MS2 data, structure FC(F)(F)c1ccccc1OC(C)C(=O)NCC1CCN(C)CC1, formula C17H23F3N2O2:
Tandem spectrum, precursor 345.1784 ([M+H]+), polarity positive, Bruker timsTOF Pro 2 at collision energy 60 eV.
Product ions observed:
m/z, Int., Annotation
77.039, 2, 
82.066, 14, C5H8N+
83.074, 9, C5H9N+
84.081, 6, C5H10N+
91.055, 5, C7H7+
94.065, 6, C6H8N+
95.029, 7, 
95.073, 3, C6H9N+
96.082, 43, C6H10N+
98.097, 9, C6H12N+
110.097, 29, C7H12N+
112.113, 100, C7H14N+
121.029, 3, 
123.025, 4, 
141.051, 3, C8H7F2+
143.031, 45, 
147.045, 5, C9H7O2+
149.040, 6, 
183.150, 4, C10H19N2O+
189.054, 3, C9H8F3O+
